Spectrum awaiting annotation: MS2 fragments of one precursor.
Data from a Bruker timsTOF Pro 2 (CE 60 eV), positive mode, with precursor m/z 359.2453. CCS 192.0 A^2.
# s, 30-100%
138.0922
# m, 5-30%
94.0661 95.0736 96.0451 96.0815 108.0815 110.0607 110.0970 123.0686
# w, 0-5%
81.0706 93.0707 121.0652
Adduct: [M+H]+
Formula: C20H30N4O2
Smiles: Cc1nc(C(C)C)oc1CN1CC2CCCC2(c2nc(C(C)C)no2)C1
